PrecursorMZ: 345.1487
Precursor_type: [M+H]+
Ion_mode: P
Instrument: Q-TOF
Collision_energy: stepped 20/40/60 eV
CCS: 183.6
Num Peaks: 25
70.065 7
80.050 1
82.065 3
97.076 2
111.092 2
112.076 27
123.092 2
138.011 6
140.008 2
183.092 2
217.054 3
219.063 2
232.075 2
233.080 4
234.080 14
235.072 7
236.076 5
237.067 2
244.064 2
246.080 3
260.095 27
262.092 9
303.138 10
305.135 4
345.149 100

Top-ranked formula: C18H21ClN4O. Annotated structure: C1CN(c2nc(-c3ccccc3Cl)nc(C)c2C)CCN1C(C)=O. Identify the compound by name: 1-{4-[2-(2-chlorophenyl)-5,6-dimethylpyrimidin-4-yl]piperazin-1-yl}ethan-1-one.
